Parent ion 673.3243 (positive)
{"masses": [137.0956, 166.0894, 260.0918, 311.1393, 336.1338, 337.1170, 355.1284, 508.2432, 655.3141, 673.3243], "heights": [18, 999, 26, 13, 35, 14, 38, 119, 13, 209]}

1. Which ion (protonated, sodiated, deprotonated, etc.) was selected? [M+H-H2O]+
2. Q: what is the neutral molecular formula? C34H50N4O9S
3. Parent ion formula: C34H49N4O8S+
4. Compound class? Phenylpropanoids and polyketides > Macrolide lactams
5. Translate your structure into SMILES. CCN(CC)CCS(=O)(=O)C1CCN2C(=O)c3coc(n3)CC(=O)CC(O)C=C(C)C=CCNC(=O)C=CC(C)C(C(C)C)OC(=O)C12
6. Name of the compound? Dalfopristin
7. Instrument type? Orbitrap ID-X
8. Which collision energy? NCE 20%
